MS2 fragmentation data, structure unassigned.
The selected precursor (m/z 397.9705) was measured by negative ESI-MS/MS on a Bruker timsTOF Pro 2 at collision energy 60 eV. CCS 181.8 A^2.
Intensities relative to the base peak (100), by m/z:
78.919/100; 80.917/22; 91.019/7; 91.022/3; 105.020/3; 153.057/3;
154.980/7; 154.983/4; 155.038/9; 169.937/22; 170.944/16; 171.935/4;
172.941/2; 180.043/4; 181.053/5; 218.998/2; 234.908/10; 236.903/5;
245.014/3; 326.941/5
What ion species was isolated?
[M-H]-
Neutral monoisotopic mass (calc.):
398.9776
Looking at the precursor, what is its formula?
C15H13BrNO5S-
Identify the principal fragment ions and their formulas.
245.014 C12H7NO3S-; 234.908 C6H4BrO3S-; 170.944 C6H4BrO-; 169.937 C6H3BrO-; 91.019 C6H3O-; 78.919 Br-
Suggest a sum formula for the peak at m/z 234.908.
C6H4BrO3S-
How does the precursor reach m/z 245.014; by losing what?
C3H6BrO2
Which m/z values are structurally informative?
78.919 = bromide
Which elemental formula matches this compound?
C15H14BrNO5S
Ring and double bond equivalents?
9
What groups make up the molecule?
carboxylic acid, aniline nitrogen, sulfonamide, benzene ring, aryl bromide
Compound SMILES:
CCOc1cc(S(=O)(=O)Nc2cccc(C(=O)O)c2)ccc1Br
Compound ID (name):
3-(4-bromo-3-ethoxybenzenesulfonamido)benzoic acid
